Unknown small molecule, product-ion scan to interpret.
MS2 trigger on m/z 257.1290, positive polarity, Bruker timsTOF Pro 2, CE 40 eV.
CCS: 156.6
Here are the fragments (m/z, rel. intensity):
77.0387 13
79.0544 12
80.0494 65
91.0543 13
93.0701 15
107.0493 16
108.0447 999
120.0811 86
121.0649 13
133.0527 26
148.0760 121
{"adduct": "[M+H]+", "formula": "C15H16N2O2", "smiles": "Cc1ccc2c(c1)OCCN2C(=O)c1ccn(C)c1", "name": "7-methyl-4-(1-methyl-1H-pyrrole-3-carbonyl)-3,4-dihydro-2H-1,4-benzoxazine"}
